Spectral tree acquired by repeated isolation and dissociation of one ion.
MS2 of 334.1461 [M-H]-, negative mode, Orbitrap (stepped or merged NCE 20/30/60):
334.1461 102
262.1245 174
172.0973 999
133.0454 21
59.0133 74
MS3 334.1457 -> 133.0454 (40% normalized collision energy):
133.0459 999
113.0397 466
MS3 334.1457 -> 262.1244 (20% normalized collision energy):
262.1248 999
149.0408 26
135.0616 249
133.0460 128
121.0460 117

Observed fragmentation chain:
C18H21FNO4- -(C9H15NO4)-> C9H6F-
C18H21FNO4- -(C3H4O2)-> C15H17FNO2-
formula	C18H22FNO4
smiles	OC(=O)CCN(CC1CCCO1)C(=O)C1CCc2cc(F)ccc21
name	3-[1-(5-fluoro-2,3-dihydro-1H-inden-1-yl)-N-[(oxolan-2-yl)methyl]formamido]propanoic acid
